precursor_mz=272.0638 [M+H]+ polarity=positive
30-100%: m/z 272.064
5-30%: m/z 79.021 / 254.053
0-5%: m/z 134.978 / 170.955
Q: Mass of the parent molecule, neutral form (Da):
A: 271.0569
Q: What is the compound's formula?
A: C11H8F3N3O2
Q: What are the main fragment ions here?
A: 254.053 C11H7F3N3O+
Q: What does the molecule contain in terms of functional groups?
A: carboxylic acid; pyrazole; pyrimidine; trifluoromethyl
Q: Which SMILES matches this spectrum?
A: O=C(O)c1cnn2c(C(F)(F)F)cc(C3CC3)nc12
Q: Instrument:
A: Orbitrap ID-X
Q: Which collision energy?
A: 20% (normalized)
